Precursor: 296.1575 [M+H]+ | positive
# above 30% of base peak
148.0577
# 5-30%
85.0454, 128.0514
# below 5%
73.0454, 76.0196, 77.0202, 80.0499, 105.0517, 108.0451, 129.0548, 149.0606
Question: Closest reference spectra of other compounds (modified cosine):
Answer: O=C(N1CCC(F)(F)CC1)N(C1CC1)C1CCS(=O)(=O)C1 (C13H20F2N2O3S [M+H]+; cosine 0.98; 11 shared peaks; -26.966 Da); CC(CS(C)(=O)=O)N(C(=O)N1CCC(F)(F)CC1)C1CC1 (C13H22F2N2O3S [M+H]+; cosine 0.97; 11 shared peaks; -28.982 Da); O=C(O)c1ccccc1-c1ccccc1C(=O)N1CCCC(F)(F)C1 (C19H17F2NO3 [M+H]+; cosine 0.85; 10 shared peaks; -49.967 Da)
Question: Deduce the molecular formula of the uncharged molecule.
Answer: C15H19F2N3O
Question: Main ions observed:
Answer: 148.0577 C6H8F2NO+, 128.0514 C6H7FNO+, 85.0454 C5H6F+, 77.0202 C3H3F2+
Question: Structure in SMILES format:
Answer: NC1c2ccccc2CC1NC(=O)N1CCC(F)(F)CC1
Question: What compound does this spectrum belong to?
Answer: N-[(1R,2R)-1-amino-2,3-dihydro-1H-inden-2-yl]-4,4-difluoropiperidine-1-carboxamide
Question: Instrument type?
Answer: Bruker timsTOF Pro 2
Question: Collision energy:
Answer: 40 eV
Question: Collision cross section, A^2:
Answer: 171.3
